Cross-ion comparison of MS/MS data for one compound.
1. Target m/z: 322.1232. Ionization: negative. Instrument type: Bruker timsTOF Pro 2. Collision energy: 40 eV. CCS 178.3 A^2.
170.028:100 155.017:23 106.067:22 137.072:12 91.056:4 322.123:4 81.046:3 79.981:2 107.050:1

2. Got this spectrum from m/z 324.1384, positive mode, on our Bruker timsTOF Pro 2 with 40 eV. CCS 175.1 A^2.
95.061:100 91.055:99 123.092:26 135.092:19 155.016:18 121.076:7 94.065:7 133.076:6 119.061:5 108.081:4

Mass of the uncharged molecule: 323.1305 from 322.1232 as [M-H]-; 323.1311 from 324.1384 as [M+H]+.
Chemical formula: C15H21N3O3S. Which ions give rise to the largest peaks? from the [M-H]- precursor, 170.028 C7H8NO2S-, 155.017 C7H7O2S-, 137.072 C7H9N2O-, 106.067 C7H8N-, 91.056 C7H7-. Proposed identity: N-{3-hydroxy-2-[(1-methyl-1H-pyrazol-4-yl)methyl]propyl}-4-methylbenzene-1-sulfonamide. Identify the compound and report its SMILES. Cc1ccc(S(=O)(=O)NCC(CO)Cc2cnn(C)c2)cc1.
